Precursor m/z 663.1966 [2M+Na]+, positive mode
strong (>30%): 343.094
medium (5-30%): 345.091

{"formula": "C15H17ClN4O2", "instrument": "Bruker timsTOF Pro 2", "collision_energy": "40 eV", "ccs": "253.4"}
